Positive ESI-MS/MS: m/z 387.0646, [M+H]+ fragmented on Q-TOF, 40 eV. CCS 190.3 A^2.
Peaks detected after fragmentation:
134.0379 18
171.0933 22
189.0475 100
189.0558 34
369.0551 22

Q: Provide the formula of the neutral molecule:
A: C18H12ClFN4O3
Q: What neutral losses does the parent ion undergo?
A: H2O (water) to 369.0551
Q: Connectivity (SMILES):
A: O=C1COc2cc(NC(=O)c3ccn(-c4ccccc4F)n3)c(Cl)cc2N1
